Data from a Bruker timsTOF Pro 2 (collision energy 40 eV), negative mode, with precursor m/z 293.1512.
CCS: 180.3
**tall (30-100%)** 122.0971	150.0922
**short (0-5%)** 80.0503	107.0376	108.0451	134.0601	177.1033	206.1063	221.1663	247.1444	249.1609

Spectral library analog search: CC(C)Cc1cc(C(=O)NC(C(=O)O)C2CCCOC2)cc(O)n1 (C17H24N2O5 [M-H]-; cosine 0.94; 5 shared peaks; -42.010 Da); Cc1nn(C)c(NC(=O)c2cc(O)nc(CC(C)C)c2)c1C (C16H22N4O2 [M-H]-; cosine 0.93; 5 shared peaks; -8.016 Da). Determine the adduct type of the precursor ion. [M-H]-. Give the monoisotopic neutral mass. 294.1580. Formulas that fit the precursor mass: C15H22N2O4 (+1.8 ppm), C14H27ClO4 (-4.5 ppm), C13H27FN2S2 (-5.1 ppm), C8H19FN8O3 (+7.0 ppm), C15H25ClF2O (+7.7 ppm); 21 CHNOPSFCl formulas within 10 ppm. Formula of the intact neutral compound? C15H22N2O4. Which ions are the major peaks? 150.0922 C9H12NO-; 122.0971 C8H12N-; 108.0451 C6H6NO-. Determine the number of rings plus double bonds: 6. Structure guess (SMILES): CC(C)Cc1cc(C(=O)NC(C(=O)O)C(C)C)cc(O)n1.
